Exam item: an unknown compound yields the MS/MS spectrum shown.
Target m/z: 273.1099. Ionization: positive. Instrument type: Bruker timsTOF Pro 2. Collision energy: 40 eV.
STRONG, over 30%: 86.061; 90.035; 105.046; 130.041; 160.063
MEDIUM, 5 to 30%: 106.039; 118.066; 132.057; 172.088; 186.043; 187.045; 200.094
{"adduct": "[M+H]+", "neutral_mass": "272.1022", "fragments": "200.094 C10H10N5+; 186.043 C8H4N5O+; 160.063 C7H6N5+; 105.046 C6H5N2+; 86.061 C4H8NO+", "formula": "C12H12N6O2", "groups": "amide, benzene ring", "name": "2-[3-(1H-1,2,3-benzotriazol-5-yl)-1,2,4-oxadiazol-5-yl]-2-methylpropanamide", "smiles": "CC(C)(C(N)=O)c1nc(-c2ccc3[nH]nnc3c2)no1"}
